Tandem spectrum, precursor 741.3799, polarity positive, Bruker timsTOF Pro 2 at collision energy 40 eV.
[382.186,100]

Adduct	[2M+Na]+
Formula	C18H25N5O3
Precursor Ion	C36H50N10NaO6+
